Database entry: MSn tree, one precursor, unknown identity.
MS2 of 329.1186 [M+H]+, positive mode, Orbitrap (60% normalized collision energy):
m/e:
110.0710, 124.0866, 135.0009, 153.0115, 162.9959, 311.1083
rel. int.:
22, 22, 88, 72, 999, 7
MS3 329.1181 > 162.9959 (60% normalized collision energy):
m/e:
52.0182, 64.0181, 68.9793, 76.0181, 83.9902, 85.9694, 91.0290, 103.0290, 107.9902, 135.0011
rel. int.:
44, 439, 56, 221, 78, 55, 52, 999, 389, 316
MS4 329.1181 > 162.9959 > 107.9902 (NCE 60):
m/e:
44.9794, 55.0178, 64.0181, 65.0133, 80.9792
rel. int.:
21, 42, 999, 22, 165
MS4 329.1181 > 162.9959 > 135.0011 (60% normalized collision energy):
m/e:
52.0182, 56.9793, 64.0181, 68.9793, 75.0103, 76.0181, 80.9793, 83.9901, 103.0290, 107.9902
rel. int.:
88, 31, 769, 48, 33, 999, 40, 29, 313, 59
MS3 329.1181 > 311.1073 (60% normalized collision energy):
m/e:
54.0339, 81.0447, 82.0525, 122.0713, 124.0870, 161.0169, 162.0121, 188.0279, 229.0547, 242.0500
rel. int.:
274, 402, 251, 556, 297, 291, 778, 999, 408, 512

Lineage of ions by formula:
C15H17N6OS+ -(C8H14N4)-> C7H3N2OS+ -(C2HNO)-> C5H2NS+
C15H17N6OS+ -(C8H14N4)-> C7H3N2OS+ -(CO)-> C6H3N2S+
C15H17N6OS+ -(H2O)-> C15H15N6S+
Molecular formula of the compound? C15H16N6OS
Suggested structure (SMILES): Cn1ccnc1N1CCN(C(=O)c2ccc3nsnc3c2)CC1
